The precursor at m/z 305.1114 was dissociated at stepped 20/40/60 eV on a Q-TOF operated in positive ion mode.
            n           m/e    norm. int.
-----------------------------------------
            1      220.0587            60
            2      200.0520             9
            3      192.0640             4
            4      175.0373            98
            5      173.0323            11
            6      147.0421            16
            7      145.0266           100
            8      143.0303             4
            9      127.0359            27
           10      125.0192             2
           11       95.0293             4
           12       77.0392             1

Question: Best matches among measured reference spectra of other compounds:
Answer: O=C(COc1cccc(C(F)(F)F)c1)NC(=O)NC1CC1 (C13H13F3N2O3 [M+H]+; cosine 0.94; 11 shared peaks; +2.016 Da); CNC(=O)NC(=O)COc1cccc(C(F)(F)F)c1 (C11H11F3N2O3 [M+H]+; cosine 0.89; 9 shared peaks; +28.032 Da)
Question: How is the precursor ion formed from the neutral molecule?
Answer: [M+H]+
Question: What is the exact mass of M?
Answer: 304.1035
Question: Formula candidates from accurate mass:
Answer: C16H17FN2OS (-1.4 ppm), C13H15F3N2O3 (+2.1 ppm), C14H22FO2PS (-6.9 ppm), C11H15ClF2N6 (+8.7 ppm), C10H19F3N2O3S (-9.0 ppm); 47 CHNOPSFCl formulas within 10 ppm
Question: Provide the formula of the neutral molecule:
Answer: C13H15F3N2O3
Question: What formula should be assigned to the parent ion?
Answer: C13H16F3N2O3+
Question: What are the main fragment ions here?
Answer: 220.0587 C9H9F3NO2+; 175.0373 C8H6F3O+; 145.0266 C7H4F3+
Question: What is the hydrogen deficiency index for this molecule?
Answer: 6
Question: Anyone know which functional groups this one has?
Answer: amide, imide, urea, benzene ring, trifluoromethyl
Question: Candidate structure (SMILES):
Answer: CCCNC(=O)NC(=O)COc1cccc(C(F)(F)F)c1
